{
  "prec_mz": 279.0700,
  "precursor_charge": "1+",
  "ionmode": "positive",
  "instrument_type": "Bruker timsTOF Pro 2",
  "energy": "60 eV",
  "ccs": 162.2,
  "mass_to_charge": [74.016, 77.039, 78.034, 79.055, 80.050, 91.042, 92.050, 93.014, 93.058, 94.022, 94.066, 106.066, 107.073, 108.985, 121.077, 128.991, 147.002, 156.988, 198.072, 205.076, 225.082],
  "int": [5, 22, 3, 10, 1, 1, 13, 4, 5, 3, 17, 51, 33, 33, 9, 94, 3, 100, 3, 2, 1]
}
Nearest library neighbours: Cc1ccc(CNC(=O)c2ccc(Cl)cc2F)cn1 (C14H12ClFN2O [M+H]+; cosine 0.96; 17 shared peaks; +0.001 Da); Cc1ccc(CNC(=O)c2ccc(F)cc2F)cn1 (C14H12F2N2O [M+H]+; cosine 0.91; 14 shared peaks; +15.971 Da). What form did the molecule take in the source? [M+H]+. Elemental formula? C14H12ClFN2O. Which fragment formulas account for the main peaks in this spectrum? 156.988 C7H3ClFO+; 128.991 C6H3ClF+; 107.073 C7H9N+. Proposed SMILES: Cc1ccc(CNC(=O)c2c(F)cccc2Cl)cn1.
